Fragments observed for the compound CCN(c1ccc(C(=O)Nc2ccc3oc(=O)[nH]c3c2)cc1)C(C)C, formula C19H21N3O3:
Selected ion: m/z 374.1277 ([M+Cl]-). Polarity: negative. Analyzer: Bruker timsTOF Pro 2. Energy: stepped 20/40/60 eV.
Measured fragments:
MAJOR [30-100%]: [338.149 [C19H20N3O3-]]
MODERATE [5-30%]: [148.028	280.073 [C15H10N3O3-]	294.088 [C16H12N3O3-]]
MINOR [0-5%]: [280.064]
